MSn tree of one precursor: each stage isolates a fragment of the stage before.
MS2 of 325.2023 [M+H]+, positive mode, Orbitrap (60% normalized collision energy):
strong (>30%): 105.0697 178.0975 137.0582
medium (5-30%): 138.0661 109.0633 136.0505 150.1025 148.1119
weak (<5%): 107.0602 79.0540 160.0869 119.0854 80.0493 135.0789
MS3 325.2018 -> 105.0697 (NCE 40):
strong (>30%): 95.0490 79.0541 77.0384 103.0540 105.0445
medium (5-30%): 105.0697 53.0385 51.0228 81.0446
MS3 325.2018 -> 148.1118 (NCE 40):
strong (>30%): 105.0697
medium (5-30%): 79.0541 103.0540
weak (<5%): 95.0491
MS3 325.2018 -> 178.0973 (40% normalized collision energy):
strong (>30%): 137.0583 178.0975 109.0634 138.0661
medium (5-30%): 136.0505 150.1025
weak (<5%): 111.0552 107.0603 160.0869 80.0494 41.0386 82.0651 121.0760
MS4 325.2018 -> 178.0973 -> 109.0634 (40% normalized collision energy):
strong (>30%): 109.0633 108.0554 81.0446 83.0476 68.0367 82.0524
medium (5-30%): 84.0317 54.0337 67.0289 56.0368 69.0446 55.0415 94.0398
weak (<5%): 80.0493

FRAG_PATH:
C19H25N4O+ -(C11H16N4O)-> C8H9+
C19H25N4O+ -(C9H11N3O)-> C10H14N+
C19H25N4O+ -(C10H13N)-> C9H12N3O+ -(C4H5O)-> C5H7N3+
Which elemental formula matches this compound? C19H24N4O. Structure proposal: O=c1c(N2CCN(CCc3ccccc3)CC2)nccn1C1CC1.
